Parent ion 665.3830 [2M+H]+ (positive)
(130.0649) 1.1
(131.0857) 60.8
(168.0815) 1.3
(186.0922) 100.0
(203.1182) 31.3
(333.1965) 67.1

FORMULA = C22H24N2O
RDBE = 12
SMILES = O=C(CCCc1c[nH]c2ccccc12)NC1CCCc2ccccc21
INSTRUMENT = Bruker timsTOF Pro 2
COLLISION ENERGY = 20/40/60 eV combined
CCS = 263.6
